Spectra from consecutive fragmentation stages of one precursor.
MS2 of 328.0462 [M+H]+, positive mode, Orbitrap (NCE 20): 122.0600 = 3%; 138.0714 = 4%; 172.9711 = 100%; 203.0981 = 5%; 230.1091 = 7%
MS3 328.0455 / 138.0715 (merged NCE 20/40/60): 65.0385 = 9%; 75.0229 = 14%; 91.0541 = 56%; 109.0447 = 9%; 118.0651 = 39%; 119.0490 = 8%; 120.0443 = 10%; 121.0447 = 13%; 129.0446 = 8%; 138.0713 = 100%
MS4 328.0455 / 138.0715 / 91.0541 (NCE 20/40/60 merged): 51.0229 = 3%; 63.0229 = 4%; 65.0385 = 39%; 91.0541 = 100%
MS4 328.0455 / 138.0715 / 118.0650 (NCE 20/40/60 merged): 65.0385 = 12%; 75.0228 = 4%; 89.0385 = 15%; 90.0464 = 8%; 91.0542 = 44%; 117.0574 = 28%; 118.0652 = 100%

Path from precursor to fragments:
C13H16BrFN3O+, minus C5H7BrN2O gives C8H9FN+, minus CH2FN gives C7H7+
C13H16BrFN3O+, minus C5H7BrN2O gives C8H9FN+, minus FH gives C8H8N+
Question: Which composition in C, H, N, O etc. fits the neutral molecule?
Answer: C13H15BrFN3O
Question: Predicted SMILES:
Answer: Cn1ncc(Br)c1CNCC(O)c1ccccc1F
